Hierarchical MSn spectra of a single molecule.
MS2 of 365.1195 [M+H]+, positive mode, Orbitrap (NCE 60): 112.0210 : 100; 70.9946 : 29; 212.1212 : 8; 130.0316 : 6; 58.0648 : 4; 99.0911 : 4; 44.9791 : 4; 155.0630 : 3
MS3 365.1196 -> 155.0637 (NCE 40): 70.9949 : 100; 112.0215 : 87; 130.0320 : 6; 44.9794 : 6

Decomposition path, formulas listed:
C17H22ClN4OS+ -(C10H11ClN2O)-> C7H11N2S+
Formula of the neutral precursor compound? C17H21ClN4OS
Can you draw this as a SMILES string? Cc1nc(CN2CCCN(C(=O)Nc3cccc(Cl)c3)CC2)cs1
